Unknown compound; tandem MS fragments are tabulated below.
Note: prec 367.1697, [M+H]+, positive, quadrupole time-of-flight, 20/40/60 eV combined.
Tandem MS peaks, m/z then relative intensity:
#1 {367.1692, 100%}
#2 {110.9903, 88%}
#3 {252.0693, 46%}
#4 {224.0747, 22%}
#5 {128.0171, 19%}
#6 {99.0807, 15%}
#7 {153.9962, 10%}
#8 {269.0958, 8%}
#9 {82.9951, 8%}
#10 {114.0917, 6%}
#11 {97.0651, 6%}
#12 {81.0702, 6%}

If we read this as [M+H]+, the neutral should be 367.1697 - 1.0073 = 366.1624 Da.
Candidates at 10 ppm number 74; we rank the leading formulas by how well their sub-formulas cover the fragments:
C18H26N2O4S +3.0 ppm, 100%
C11H26N8O2S2 +1.1 ppm, 86%
C16H28F2N2OS2 +3.6 ppm, 86%
Note: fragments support C18H26N2O4S best. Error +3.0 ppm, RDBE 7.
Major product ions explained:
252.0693 C12H14NO3S+, loss of C6H13NO
224.0747 C11H14NO2S+, loss of C7H13NO2
128.0171 C5H6NOS+, loss of C13H21NO3
110.9903 C5H3OS+, loss of C13H24N2O3
99.0807 C6H11O+, loss of C12H16N2O3S
The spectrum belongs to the C18H26N2O4S compound C1CCC(C(C)NC(=O)c2ccc(C(=O)NC(C)C3CCCO3)s2)O1.
